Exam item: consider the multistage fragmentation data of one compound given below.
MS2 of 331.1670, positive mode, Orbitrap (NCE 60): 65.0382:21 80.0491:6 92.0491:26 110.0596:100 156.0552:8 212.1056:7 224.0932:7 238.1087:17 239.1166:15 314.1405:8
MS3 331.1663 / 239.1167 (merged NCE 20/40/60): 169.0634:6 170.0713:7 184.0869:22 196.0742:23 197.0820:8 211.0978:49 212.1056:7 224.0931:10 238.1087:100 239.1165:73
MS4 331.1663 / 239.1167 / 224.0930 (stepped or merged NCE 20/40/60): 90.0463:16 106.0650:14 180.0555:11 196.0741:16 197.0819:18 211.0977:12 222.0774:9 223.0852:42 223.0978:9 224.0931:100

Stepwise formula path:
C19H19N6+, minus C6H6N gives C13H13N5+, minus CH3 gives C12H10N5+
{"adduct": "[M+H]+", "formula": "C19H18N6", "smiles": "Cc1ccc(-n2ncc3c(NCc4ccccn4)ncnc32)cc1C"}
